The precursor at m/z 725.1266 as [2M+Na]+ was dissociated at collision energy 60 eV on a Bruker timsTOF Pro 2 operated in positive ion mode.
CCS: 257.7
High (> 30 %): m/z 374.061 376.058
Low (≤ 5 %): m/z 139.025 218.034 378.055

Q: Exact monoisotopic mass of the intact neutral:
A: 351.0696
Q: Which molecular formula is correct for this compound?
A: C17H18ClNO3S
Q: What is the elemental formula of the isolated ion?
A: C34H36Cl2N2NaO6S2+
Q: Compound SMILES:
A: Cc1ccc(S(=O)(=O)CCC(=O)Nc2cccc(Cl)c2C)cc1
